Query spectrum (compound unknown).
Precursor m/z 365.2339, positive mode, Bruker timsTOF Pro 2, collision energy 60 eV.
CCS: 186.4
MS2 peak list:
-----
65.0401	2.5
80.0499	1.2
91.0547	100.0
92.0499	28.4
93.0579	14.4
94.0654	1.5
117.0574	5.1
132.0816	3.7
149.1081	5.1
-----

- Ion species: [M+H]+
- What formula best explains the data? C22H28N4O
- Tentative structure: O=C(NC1CCN(Cc2ccccc2)CC1)N(Cc1ccccn1)C1CC1
